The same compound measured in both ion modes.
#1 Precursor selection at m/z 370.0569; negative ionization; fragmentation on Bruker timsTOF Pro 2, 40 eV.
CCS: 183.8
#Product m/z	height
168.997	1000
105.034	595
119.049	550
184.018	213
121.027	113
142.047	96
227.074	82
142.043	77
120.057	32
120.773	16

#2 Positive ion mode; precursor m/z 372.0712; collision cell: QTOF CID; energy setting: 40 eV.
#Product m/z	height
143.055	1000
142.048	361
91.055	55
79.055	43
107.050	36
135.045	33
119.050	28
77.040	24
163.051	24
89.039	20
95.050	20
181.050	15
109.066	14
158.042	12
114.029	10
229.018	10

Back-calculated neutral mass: 371.0642 from 370.0569 as [M-H]-; 371.0639 from 372.0712 as [M+H]+.
- Proposed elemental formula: C16H15F2NO5S
- Product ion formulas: from the [M+H]+ precursor, 142.048 C7H6F2N+; 79.055 C6H7+
- 2D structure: COc1ccc(CC(=O)O)cc1S(=O)(=O)N(C)c1ccc(F)c(F)c1
